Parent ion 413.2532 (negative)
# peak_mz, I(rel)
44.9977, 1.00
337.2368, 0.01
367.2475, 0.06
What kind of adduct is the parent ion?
[M+HCOO]-
Neutral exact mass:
368.2563
Candidate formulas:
C15H37N4O4P (-0.7 ppm), C19H38F2O2S (-2.9 ppm), C19H35F3O3 (+3.2 ppm), C25H36S (+3.3 ppm), C21H36O5 (-3.5 ppm); 12 CHNOPSFCl formulas within 5 ppm
What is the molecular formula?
C21H36O5
Which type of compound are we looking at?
Hydroxysteroids
Compound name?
Cortol
Structure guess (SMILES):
CC12CCC(O)CC1CCC1C2C(O)CC2(C)C1CCC2(O)C(O)CO
Instrument:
Orbitrap ID-X
Collision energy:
NCE 30
